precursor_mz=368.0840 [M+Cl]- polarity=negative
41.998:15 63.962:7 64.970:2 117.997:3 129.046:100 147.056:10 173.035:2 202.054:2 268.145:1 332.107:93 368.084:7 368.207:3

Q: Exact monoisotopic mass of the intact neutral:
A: 333.1147
Q: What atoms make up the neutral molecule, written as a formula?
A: C16H19N3O3S
Q: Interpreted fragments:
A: 332.107 C16H18N3O3S-; 129.046 C8H5N2-; 41.998 CNO-
Q: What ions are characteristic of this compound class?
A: 41.998 = cyanate
Q: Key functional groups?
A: amide; sulfone; pyridine
Q: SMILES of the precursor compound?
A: CC1(C)CC(NC(=O)c2ccnc3ccncc23)CCS1(=O)=O
Q: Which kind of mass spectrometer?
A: Orbitrap ID-X, MSn scans merged into one pseudo-MS2
Q: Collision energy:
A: merged NCE 15/20/40/60
